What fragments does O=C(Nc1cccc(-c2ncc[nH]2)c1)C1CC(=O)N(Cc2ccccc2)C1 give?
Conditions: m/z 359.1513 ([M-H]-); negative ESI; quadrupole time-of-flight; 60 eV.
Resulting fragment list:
117.047 (6), 130.052 (6), 131.063 (7), 141.044 (16, C9H5N2-), 156.070 (8, C10H8N2-), 157.062 (16), 158.073 (100, C9H8N3-), 168.055 (8), 170.080 (4), 182.071 (7, C11H8N3-), 183.092 (6), 184.054 (73, C10H6N3O-), 194.073 (6, C12H8N3-), 197.058 (8), 210.067 (19, C12H8N3O-), 212.083 (13, C12H10N3O-)
CCS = 202.1
